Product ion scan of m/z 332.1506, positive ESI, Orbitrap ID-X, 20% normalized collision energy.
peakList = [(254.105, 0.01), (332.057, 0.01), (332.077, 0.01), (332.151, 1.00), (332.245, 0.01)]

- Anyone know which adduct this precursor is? [M+H]+
- Formula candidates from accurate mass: C19H17N5O (0.0 ppm), C11H18F5N5O (+0.5 ppm), C16H26FNOS2 (-2.0 ppm), C10H23ClFN5O4 (+3.2 ppm), C8H20ClF2N9O (-4.3 ppm); 23 CHNOPSFCl formulas within 5 ppm
- What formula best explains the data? C19H17N5O
